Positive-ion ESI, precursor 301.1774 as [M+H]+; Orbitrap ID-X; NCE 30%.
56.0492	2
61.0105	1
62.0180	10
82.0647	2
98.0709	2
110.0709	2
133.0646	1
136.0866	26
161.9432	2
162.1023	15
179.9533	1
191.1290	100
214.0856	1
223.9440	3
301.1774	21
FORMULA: C15H20N6O
FRAGMENTS: 191.1290 C10H15N4+; 162.1023 C9H12N3+; 136.0866 C7H10N3+
SMILES: Cc1cc(N2CCN(Cc3nnc(C4CC4)o3)CC2)ncn1
